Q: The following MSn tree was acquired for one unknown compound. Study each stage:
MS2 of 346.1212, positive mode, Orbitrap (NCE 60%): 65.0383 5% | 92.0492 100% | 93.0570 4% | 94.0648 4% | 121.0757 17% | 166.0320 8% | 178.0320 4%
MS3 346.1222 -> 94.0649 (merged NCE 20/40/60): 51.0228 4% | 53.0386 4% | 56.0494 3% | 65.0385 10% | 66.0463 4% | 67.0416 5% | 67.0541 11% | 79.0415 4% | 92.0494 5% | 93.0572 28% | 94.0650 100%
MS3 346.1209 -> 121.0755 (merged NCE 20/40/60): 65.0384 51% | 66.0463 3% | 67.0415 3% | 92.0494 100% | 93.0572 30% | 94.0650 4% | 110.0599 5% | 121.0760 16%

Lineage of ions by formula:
C17H20N3O3S+ -(C11H12N2O3S)-> C6H8N+
C17H20N3O3S+ -(C10H11NO3S)-> C7H9N2+
adduct	[M+H]+
formula	C17H19N3O3S
smiles	COC(=O)c1c(NC(=O)CNCc2cccnc2)sc2c1CCC2
